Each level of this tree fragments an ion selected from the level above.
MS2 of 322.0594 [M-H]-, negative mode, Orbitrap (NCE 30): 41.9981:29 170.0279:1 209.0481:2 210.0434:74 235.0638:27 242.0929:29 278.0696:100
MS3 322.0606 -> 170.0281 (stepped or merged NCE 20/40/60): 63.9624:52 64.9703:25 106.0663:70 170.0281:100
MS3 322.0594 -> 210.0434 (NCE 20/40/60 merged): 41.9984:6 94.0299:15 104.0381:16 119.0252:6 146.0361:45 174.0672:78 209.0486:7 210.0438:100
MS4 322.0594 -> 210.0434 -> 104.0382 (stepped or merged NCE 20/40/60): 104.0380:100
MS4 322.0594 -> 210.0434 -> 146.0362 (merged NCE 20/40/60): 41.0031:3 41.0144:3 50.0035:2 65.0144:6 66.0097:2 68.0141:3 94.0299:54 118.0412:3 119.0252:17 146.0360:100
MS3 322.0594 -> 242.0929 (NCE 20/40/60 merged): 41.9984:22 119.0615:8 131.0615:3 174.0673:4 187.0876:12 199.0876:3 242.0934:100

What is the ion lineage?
C14H13ClN3O4- -(C5H4O3)-> C9H9ClN3O- -(C3H5ClNO)-> C6H4N2-
C14H13ClN3O4- -(C5H4O3)-> C9H9ClN3O- -(C2H5Cl)-> C7H4N3O-
C14H13ClN3O4- -(CHClO2)-> C13H12N3O2-
Q: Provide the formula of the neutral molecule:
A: C14H14ClN3O4
Q: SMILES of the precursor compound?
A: O=C1NCCN1c1cc(NC(=O)C2(C(=O)O)CC2)ccc1Cl
